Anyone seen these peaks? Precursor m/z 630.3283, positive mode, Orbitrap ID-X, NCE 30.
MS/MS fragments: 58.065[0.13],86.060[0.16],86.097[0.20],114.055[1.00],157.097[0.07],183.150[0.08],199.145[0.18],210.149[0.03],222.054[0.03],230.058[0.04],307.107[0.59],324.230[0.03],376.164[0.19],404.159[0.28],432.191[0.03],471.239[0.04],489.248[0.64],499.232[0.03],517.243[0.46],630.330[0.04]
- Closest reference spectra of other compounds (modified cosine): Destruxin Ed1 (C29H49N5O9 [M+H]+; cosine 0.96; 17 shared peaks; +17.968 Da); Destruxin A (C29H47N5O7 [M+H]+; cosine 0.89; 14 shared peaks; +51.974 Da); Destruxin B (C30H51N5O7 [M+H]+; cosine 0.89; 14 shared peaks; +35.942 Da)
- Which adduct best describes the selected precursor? [M+H]+
- Deduce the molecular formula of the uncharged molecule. C29H48ClN5O8
- Major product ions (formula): 86.097 C5H12N+
- Which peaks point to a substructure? 86.097 = leucine/isoleucine immonium
- In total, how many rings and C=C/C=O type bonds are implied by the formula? 8
- Translate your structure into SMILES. CCC(C)C1NC(=O)C2CCCN2C(=O)C(CC(O)CCl)OC(=O)CCNC(=O)C(C)N(C)C(=O)C(C(C)C)N(C)C1=O
- Compound: Destruxin chl
